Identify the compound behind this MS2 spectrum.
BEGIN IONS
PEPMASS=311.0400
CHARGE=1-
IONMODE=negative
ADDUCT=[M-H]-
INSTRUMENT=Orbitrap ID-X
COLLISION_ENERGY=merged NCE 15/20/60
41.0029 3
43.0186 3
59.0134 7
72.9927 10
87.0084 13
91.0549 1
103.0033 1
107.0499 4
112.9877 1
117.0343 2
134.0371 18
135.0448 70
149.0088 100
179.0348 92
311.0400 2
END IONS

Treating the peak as [M-H]- leaves a neutral of 311.0400 + 1.0073 = 312.0473 Da.
38 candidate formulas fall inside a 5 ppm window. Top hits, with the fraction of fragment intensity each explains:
C11H14F2O6S -2.0 ppm, 100%
C13H12O9 -2.7 ppm, 100%
C9H8F4N4O4 -2.9 ppm, 100%
C10H12F3N2O4P -4.5 ppm, 100%
Fragment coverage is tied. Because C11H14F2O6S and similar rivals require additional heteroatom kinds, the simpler C13H12O9 is chosen (-2.7 ppm; RDBE 8).
The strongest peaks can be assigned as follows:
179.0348 C9H7O4-, loss of C4H4O5; caffeate
149.0088 C4H5O6-, loss of a caffeoyl unit (C9H6O3)
135.0448 C8H7O2-, loss of C5H4O7
134.0371 C8H6O2-, loss of C5H5O7
87.0084 C3H3O3-, loss of C10H8O6
72.9927 C2HO3-, loss of C11H10O6
59.0134 C2H3O2-, loss of C11H8O7; acetate or sugar cross-ring ion
Biosynthetic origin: Shikimates and Phenylpropanoids > Phenylpropanoids (C6-C3)
Known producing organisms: Vitis vinifera, Echinacea purpurea, Echinacea pallida, Echinacea angustifolia, among others
The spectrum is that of caftaric acid, C13H12O9, SMILES O=C(C=Cc1ccc(O)c(O)c1)OC(C(=O)O)C(O)C(=O)O.
